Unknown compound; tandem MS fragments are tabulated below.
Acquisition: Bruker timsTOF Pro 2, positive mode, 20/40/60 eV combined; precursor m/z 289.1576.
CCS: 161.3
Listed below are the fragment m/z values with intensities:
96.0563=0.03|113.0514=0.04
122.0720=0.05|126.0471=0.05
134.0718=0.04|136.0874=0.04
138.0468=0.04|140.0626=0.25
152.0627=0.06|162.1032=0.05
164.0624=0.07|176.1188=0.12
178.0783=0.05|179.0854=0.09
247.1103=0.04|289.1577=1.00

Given [M+H]+, one obtains M = 289.1576 - 1.0073 = 288.1503 Da.
Even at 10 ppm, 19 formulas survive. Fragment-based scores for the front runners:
C13H24N2O3S -1.5 ppm, 51%
C14H17FN6 +1.6 ppm, 100%
C11H18F2N6O -2.4 ppm, 84%
C21H20O -3.8 ppm, 96%
C18H21FO2 -7.8 ppm, 72%
Looks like C14H17FN6 is the answer: fragments fit, +1.6 ppm, RDBE 9.
Major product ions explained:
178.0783 C9H9FN3+, loss of C5H9N3
176.1188 C10H14N3+, loss of C4H4FN3
164.0624 C8H7FN3+, loss of C6H11N3
152.0627 C7H7FN3+, loss of C7H11N3
140.0626 C6H7FN3+, loss of C8H11N3
126.0471 C5H5FN3+, loss of C9H13N3
122.0720 C6H8N3+, loss of C8H10FN3
Which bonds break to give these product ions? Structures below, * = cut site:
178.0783 *C1CCCN(c2ncc(F)cn2)C1
176.1188 *CCCC(C*)c1nncn1C1CC1
164.0624 *CCCN(C*)c1ncc(F)cn1
122.0720 *C(*)c1nncn1C1CC1
Final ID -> Fc1cnc(N2CCCC(c3nncn3C3CC3)C2)nc1 | C14H17FN6
The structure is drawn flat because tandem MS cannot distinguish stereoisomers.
